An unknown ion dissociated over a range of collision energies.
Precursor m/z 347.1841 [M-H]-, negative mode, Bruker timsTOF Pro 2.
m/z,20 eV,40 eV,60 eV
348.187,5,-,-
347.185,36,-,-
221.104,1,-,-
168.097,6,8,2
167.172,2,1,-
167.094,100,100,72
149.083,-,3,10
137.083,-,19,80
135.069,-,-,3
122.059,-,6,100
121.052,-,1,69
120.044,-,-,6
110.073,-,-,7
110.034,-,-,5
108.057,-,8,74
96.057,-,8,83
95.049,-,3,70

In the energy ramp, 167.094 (C7H11N4O-) starts as the base peak and 122.059 (C7H8NO-) ends as it.
Question: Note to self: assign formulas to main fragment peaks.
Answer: 167.094 C7H11N4O-, 137.083 C6H9N4-, 122.059 C7H8NO-, 121.052 C5H5N4-, 108.057 C5H6N3-, 96.057 C4H6N3-, 95.049 C6H7O-
Question: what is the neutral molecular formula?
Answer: C16H24N6O3
Question: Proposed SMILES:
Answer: Cc1n[nH]c(C2CN(C(=O)CCCc3nc(C(C)C)no3)CCO2)n1
Question: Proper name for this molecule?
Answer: 1-[2-(3-methyl-1H-1,2,4-triazol-5-yl)morpholin-4-yl]-4-[3-(propan-2-yl)-1,2,4-oxadiazol-5-yl]butan-1-one
